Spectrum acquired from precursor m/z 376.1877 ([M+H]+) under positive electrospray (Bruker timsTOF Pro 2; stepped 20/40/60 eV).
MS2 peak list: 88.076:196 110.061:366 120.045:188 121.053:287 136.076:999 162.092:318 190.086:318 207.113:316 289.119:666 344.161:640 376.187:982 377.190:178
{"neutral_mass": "375.1794", "precursor_ion": "C19H26N3O5+", "fragments": "344.161 C18H22N3O4+; 289.119 C15H17N2O4+; 190.086 C11H12NO2+; 136.076 C8H10NO+; 110.061 C6H8NO+", "neutral_losses": "CH4O (methanol) to 344.161", "formula": "C19H25N3O5", "groups": "amide, lactam, methoxy, benzene ring", "smiles": "COCCN1CC(C(=O)NC2CCN(c3ccccc3OC)C2=O)CC1=O", "name": "1-(2-methoxyethyl)-N-[1-(2-methoxyphenyl)-2-oxopyrrolidin-3-yl]-5-oxopyrrolidine-3-carboxamide"}
